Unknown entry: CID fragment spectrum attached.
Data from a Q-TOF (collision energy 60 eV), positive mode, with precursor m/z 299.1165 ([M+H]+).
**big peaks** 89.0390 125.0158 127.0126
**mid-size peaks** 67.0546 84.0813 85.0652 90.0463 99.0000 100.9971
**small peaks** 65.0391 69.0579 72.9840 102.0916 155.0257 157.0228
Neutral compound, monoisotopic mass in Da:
298.1084
Calculated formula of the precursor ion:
C14H20ClN2O3+
Give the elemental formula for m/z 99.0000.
C5H4Cl+
Key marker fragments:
125.0158 = chlorobenzyl
Identify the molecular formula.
C14H19ClN2O3
What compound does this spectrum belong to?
1-[(4-chloro-2-methoxyphenyl)methyl]-3-[(oxolan-2-yl)methyl]urea
Write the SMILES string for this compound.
COc1cc(Cl)ccc1CNC(=O)NCC1CCCO1
